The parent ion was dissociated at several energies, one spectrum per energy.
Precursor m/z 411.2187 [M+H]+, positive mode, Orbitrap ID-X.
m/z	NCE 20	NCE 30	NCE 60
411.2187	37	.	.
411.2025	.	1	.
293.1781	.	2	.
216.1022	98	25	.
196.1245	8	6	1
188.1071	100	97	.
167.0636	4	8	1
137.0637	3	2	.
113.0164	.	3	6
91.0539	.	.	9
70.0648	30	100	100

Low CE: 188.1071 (C12H14NO+) most intense. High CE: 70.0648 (C4H8N+) most intense.
Question: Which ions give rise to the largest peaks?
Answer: 216.1022 C13H14NO2+; 188.1071 C12H14NO+; 70.0648 C4H8N+
Question: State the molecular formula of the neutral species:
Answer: C23H27FN4O2
Question: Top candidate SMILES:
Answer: O=C(C1CCCN1C(=O)Cc1ccccc1)N1CCCN(c2ncccc2F)CC1
